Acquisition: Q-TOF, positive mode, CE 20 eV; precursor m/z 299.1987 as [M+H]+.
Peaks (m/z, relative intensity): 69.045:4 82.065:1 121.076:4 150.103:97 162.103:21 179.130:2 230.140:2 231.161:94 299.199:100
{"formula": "C16H22N6", "fragments": "231.161 C13H19N4+; 162.103 C9H12N3+; 150.103 C8H12N3+; 121.076 C7H9N2+; 69.045 C3H5N2+", "smiles": "n1(C2CC2)c(CN2CCCC2c2ncc[nH]2)nnc1C1CC1"}
